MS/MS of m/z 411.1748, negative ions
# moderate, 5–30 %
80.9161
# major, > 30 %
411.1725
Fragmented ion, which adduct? [M+Cl]-. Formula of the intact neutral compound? C22H29FO4. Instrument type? Orbitrap ID-X. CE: NCE 15.
